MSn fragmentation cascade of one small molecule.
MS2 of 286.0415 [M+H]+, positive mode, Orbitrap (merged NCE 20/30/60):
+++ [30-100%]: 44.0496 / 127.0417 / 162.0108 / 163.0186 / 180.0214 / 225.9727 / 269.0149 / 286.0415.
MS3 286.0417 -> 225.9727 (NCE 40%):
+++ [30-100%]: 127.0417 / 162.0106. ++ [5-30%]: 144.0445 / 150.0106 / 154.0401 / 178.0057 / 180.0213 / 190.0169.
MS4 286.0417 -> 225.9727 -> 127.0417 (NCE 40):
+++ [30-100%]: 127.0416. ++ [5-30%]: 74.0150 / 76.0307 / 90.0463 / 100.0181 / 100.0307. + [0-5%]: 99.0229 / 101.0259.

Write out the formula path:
C11H13ClN3O2S+ -(C2H8N2)-> C9H5ClNO2S+ -(ClO2S)-> C9H5N+
Molecular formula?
C11H12ClN3O2S
Putative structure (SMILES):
NCCNS(=O)(=O)c1ccc(Cl)c2ccncc12
